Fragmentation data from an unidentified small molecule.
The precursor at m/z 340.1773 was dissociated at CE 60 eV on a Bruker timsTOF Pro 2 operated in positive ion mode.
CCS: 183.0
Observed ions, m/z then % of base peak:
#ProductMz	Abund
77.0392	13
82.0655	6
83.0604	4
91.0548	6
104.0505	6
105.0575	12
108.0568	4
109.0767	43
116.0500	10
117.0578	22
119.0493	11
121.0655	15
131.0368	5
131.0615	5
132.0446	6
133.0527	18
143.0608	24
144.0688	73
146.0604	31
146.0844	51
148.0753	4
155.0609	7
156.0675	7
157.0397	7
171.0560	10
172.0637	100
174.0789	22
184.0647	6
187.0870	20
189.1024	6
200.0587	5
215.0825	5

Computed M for [M+H]+: 340.1773 - 1.0073 = 339.1700
Considering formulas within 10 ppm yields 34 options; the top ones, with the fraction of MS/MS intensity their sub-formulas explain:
C9H23FN9O2P +1.1 ppm, 83%
C18H21N5O2 +1.5 ppm, 95%
C15H22FN5O3 -1.9 ppm, 92%
C16H26N3O3P -3.4 ppm, 92%
C15H25N5O2S -8.5 ppm, 89%
best_formula=C18H21N5O2 ppm_error=+1.5 rdbe=11
The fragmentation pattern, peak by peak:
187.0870 C11H11N2O+, loss of C7H11N3O
171.0560 C10H7N2O+, loss of C8H15N3O
156.0675 C10H8N2+, loss of C8H14N3O2
155.0609 C10H7N2+, loss of C8H15N3O2
146.0844 C9H10N2+, loss of C9H12N3O2
144.0688 C9H8N2+, loss of C9H14N3O2
143.0608 C9H7N2+, loss of C9H15N3O2
109.0767 C6H9N2+, loss of C12H13N3O2
77.0392 C6H5+, loss of C12H17N5O2; phenyl
Candidate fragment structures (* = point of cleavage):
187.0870 *c1cc(C)n(-c2ccc(OC)cc2)n1
156.0675 *c1ccc(-n2nc(*)cc2C)cc1
155.0609 *c1ccc(-n2nc(*)cc2C)cc1
109.0767 *C(C)c1cnn(C)c1
Structure: COc1ccc(-n2nc(C(=O)NC(C)c3cnn(C)c3)cc2C)cc1 (C18H21N5O2).
